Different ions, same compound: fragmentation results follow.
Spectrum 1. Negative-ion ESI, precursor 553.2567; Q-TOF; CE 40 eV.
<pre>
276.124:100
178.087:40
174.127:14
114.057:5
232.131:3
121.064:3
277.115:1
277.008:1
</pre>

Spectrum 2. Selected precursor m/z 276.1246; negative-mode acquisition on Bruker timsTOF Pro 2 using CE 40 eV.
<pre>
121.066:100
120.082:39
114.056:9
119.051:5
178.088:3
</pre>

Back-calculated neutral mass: 277.1320 from 553.2567 as [2M-H]-, 277.1319 from 276.1246 as [M-H]-.
What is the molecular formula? C15H19NO4. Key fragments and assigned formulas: from the [M-H]- precursor, 178.088 C10H12NO2-, 121.066 C8H9O-, 120.082 C8H10N-, 119.051 C8H7O-, 114.056 C5H8NO2-. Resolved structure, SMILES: O=C(O)C1CCN(C(=O)COc2ccc(C)c(C)c2)C1.
